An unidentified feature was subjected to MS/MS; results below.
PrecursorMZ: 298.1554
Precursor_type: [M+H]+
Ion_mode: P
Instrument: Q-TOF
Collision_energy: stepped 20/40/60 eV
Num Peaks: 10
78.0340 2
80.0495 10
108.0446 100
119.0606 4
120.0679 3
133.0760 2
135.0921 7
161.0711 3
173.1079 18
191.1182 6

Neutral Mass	297.1477
Precursor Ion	C17H20N3O2+
Formula	C17H19N3O2
Smiles	Cc1cc[nH]c1C(=O)N1CC(C)C(=O)N(C)c2ccccc21
